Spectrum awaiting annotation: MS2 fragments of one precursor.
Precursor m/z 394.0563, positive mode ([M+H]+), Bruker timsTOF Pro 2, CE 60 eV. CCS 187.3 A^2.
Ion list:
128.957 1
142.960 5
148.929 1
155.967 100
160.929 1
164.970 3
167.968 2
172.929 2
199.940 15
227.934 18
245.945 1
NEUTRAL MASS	393.0485
PRECURSOR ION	C16H17ClN5OS2+
FRAGMENTS	227.934 C8H3ClNOS2+, 199.940 C7H3ClNS2+
FORMULA	C16H16ClN5OS2
RDBE	11
GROUPS	amide, piperidine, thiophene, thiazole, aryl chloride
SMILES	O=C(c1csc(-c2ccc(Cl)s2)n1)N1CCCC(Cn2ccnn2)C1
